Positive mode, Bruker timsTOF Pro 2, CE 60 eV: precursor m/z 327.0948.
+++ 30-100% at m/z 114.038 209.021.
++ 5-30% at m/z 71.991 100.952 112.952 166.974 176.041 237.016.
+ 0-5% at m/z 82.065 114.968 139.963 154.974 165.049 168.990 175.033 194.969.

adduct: [M+H]+
formula: C13H18N4O2S2
fragments: 237.016 C10H9N2OS2+; 209.021 C9H9N2S2+; 194.969 C7H3N2OS2+; 166.974 C6H3N2S2+; 139.963 C5H2NS2+
smiles: NCC(O)CNC(=O)c1cc2sc(N3CCCC3)nc2s1
